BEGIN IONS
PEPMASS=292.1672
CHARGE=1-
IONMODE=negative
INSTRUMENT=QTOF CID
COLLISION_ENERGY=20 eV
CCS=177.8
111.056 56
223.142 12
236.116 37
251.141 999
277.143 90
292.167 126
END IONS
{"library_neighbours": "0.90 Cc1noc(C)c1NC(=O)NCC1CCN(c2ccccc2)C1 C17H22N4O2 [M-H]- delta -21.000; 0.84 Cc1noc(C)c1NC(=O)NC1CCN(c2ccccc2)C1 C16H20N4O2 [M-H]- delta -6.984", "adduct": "[M-H]-", "formula": "C15H23N3O3", "fragments": "277.143 C14H19N3O3-, 251.141 C13H19N2O3-, 111.056 C5H7N2O-", "neutral_losses": "CH3 (a methyl radical) to 277.143; C2H3N (acetonitrile) to 251.141", "rdbe": "6", "smiles": "Cc1noc(C)c1NC(=O)NC1CCOC2(CCCC2)C1"}
